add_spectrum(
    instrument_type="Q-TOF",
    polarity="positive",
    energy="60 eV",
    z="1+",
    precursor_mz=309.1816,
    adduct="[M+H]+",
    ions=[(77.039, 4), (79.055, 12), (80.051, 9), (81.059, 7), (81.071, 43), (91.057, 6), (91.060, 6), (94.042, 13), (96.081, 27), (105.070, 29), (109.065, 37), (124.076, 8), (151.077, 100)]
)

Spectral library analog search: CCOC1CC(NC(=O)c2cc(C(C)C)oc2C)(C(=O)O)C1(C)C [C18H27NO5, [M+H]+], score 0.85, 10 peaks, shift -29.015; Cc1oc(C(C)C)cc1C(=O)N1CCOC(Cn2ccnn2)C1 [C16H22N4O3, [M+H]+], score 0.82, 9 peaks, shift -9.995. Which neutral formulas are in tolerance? C9H21F5N6 (-1.5 ppm), C16H24N2O4 (+2.3 ppm), C19H23F3 (-2.8 ppm); 22 CHNOPSFCl formulas within 10 ppm. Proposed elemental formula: C16H24N2O4. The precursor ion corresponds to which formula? C16H25N2O4+. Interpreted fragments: 151.077 C9H11O2+, 109.065 C7H9O+, 105.070 C8H9+, 96.081 C6H10N+, 94.042 C6H6O+, 81.071 C6H9+, 80.051 C5H6N+, 79.055 C6H7+. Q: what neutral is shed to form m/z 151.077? C7H14N2O2. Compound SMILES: Cc1oc(C(C)C)cc1C(=O)N1CCCC(O)(CC(N)=O)C1. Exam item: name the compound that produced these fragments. 2-{3-hydroxy-1-[2-methyl-5-(propan-2-yl)furan-3-carbonyl]piperidin-3-yl}acetamide.
